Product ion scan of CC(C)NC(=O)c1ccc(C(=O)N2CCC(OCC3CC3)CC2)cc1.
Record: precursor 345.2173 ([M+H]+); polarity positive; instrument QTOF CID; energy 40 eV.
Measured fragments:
(103.018 2) [C7H3O+]
(105.034 5) [C7H5O+]
(134.097 6) [C9H12N+]
(148.040 10) [C8H6NO2+]
(190.087 100) [C11H12NO2+]
(249.124 3) [C13H17N2O3+]
(273.160 2) [C16H21N2O2+]
(291.172 3) [C16H23N2O3+]
